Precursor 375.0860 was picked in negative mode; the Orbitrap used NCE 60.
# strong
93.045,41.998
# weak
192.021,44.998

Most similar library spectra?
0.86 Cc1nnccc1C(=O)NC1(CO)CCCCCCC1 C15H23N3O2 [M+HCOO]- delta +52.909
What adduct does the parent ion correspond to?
[M+HCOO]-
Which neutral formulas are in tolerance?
C16H15ClN4O2 (-1.7 ppm), C13H18N2O6S (-2.3 ppm), C11H12F2N6O4 (-3.1 ppm), C12H24FO3PS2 (-3.2 ppm); 43 CHNOPSFCl formulas within 5 ppm
What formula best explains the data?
C16H15ClN4O2
Major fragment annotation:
41.998 CNO-
Proposed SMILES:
O=C(Nc1cccnc1)NC1CC(=O)N(c2ccc(Cl)cc2)C1
